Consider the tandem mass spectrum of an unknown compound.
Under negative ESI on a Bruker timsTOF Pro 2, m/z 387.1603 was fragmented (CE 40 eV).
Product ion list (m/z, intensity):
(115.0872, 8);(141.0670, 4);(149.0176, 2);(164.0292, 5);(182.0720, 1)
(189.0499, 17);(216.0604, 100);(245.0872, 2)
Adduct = [M-H]-
Fragments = 216.0604 C11H10N3S-, 189.0499 C10H9N2S-, 164.0292 C7H6N3S-, 141.0670 C6H9N2O2-, 115.0872 C5H11N2O-
Formula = C18H24N6O2S
Smiles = N1(C(=O)C(CCC)NC(N)=O)CC2C(C1)C2Nc1ncnc2scc(C)c12
